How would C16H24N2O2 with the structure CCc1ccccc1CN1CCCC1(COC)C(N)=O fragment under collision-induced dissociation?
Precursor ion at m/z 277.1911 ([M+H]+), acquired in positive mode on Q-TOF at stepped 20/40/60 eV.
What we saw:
M/Z       height %  Annotation
=============================
77.0392   6         C6H5+
91.0549   30        C7H7+
93.0704   3         C7H9+
103.0548  7         C8H7+
104.0624  7         C8H8+
114.0918  5         C6H12NO+
115.0548  6         C9H7+
117.0705  17        C9H9+
119.0863  100       C9H11+
157.0976  2         C7H13N2O2+
232.1703  27        C15H22NO+
245.1660  3         C15H21N2O+
277.1915  22        C16H25N2O2+
CCS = 163.4
